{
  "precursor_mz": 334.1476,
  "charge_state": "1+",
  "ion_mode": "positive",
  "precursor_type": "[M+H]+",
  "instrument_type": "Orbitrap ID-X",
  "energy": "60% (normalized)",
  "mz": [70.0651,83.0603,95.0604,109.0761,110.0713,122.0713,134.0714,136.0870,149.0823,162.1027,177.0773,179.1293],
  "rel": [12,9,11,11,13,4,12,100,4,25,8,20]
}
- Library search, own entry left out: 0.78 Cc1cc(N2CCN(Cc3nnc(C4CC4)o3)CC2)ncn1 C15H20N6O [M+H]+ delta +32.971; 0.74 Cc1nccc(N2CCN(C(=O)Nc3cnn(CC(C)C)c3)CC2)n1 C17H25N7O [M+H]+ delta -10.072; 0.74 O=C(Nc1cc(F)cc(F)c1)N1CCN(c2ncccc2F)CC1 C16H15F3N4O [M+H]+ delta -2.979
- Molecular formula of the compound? C16H17F2N5O
- Assign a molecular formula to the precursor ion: C16H18F2N5O+
- Canonical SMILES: Cc1ccc(N2CCN(C(=O)Nc3cc(F)cc(F)c3)CC2)nn1
- Name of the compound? N-(3,5-difluorophenyl)-4-(6-methylpyridazin-3-yl)piperazine-1-carboxamide
